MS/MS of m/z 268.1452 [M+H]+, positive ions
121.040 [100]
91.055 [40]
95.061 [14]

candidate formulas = C16H17N3O (+2.9 ppm), C14H22NO2P (-3.3 ppm), C11H17F4N3 (+7.7 ppm), C13H21N3OS (-9.8 ppm); 12 CHNOPSFCl formulas within 10 ppm
formula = C16H17N3O
smiles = CC1CN(C(=O)Nc2ccncc2)C1c1ccccc1
instrument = Bruker timsTOF Pro 2
collision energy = 40 eV
ccs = 165.2
